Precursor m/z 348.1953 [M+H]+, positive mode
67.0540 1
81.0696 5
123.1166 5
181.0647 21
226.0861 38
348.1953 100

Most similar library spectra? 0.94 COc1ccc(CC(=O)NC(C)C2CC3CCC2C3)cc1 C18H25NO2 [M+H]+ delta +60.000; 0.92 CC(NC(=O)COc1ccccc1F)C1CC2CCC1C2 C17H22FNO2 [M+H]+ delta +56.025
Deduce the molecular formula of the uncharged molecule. C23H25NO2
How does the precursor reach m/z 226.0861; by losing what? C9H14
Note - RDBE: 12
Assigned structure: CC(NC(=O)C1c2ccccc2Oc2ccccc21)C1CC2CCC1C2
Instrument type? Orbitrap ID-X
CE: 20% (normalized)
